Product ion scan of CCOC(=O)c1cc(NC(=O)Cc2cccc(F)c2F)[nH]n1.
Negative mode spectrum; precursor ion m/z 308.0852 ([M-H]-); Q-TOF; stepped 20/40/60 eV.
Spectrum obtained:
82.0405 | 2 (C3H4N3-) / 107.0296 | 3 (C7H4F-) /
108.0197 | 13 (C4H2N3O-) / 126.0314 | 4 (C4H4N3O2-) /
127.0365 | 24 (C7H5F2-) / 150.0360 | 8 (C8H5FNO-) /
152.0100 | 7 (C5H2N3O3-) / 153.0154 | 10 (C8H3F2O-) /
154.0622 | 7 (C6H8N3O2-) / 180.0412 | 43 (C7H6N3O3-) /
186.0348 | 4 / 195.0440 | 3 /
268.0725 | 16 (C14H10N3O3-) / 288.0786 | 100 (C14H11FN3O3-) /
308.0849 | 19 (C14H12F2N3O3-)
CCS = 183.8
